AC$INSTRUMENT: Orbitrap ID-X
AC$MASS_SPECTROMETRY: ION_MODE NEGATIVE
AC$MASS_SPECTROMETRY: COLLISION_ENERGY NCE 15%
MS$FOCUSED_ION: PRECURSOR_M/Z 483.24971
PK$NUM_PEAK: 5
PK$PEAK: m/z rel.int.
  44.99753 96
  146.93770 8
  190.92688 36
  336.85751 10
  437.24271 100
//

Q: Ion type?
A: [M+HCOO]-
Q: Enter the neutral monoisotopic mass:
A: 438.2519
Q: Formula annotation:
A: C26H34N2O4
Q: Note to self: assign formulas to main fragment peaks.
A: 437.24271 C26H33N2O4-
